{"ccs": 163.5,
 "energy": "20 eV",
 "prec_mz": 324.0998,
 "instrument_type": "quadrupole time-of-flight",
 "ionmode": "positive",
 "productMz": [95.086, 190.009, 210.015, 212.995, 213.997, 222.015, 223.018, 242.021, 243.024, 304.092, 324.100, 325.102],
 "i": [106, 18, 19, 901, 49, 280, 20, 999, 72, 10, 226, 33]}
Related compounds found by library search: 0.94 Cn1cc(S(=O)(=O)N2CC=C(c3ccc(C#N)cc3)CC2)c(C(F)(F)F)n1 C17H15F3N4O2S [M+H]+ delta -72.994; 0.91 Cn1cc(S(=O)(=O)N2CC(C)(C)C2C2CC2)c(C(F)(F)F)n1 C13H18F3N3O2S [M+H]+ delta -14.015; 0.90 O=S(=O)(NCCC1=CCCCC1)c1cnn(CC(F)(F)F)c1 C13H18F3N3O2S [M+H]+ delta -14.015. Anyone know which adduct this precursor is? [M+H]+. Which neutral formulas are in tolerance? C16H18ClNO4 (+0.3 ppm), C9H18ClN7O2S (-1.9 ppm), C12H16F3N3O2S (+3.1 ppm), C14H15ClFN5O (-7.4 ppm); 63 CHNOPSFCl formulas within 10 ppm. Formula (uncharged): C12H16F3N3O2S. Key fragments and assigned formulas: 242.021 C6H7F3N3O2S+, 212.995 C5H4F3N2O2S+, 95.086 C7H11+. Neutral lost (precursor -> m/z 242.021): C6H10. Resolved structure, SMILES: Cn1cc(S(=O)(=O)N2CCC3(CCC3)C2)c(C(F)(F)F)n1.
